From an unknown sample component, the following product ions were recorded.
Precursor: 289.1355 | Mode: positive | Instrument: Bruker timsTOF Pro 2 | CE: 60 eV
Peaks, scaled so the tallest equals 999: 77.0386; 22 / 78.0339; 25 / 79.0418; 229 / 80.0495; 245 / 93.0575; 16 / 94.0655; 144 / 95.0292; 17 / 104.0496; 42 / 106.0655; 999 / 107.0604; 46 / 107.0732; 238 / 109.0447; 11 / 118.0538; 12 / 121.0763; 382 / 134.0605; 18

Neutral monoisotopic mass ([M+H]+): 289.1355 - 1.0073 = 288.1282 Da
Of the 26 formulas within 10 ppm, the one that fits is C16H17FN2O2 (+2.8 ppm, RDBE 9).
Product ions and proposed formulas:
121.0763 C7H9N2+, loss of C9H9FO2
107.0732 C7H9N+, loss of C9H9FNO2
106.0655 C7H8N+, loss of C9H10FNO2
80.0495 C5H6N+, loss of C11H12FNO2
79.0418 C5H5N+, loss of C11H13FNO2
Structural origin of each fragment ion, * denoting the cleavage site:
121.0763 *NC(C)c1ccncc1
107.0732 *C(C)c1ccncc1
106.0655 *C(C)c1ccncc1
80.0495 *c1ccncc1
Annotation: c1c(F)cccc1OC(C)C(=O)NC(C)c1ccncc1, C16H17FN2O2
